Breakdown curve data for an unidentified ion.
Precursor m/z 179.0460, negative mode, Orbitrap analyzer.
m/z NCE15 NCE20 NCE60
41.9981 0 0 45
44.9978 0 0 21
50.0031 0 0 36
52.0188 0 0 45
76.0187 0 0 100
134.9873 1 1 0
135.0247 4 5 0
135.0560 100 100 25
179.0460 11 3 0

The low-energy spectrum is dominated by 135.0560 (C7H7N2O-), the high-energy spectrum by 76.0187 (C5H2N-).
- Which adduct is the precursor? [M-H]-
- Major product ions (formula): 135.0560 C7H7N2O-; 76.0187 C5H2N-; 44.9978 CHO2-; 41.9981 CNO-
- Elemental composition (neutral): C8H8N2O3
- Canonical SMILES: CNC(=O)c1ccc(C(=O)O)cn1
